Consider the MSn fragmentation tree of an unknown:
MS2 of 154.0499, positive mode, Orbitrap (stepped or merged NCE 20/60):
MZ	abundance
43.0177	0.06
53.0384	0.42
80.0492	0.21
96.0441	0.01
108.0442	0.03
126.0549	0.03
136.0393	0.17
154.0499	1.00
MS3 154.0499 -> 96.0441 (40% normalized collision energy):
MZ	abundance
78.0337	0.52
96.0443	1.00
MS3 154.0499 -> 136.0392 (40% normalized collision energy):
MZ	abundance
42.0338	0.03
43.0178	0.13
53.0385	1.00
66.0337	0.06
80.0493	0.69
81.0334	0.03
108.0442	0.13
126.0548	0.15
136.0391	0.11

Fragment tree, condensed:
C7H8NO3+ -(C2H2O2)-> C5H6NO+
C7H8NO3+ -(H2O)-> C7H6NO2+
Adduct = [M+H]+
Formula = C7H7NO3
Smiles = Cc1ccc(C(=O)O)c(=O)[nH]1
Name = 2-Hydroxy-6-methylnicotinic acid
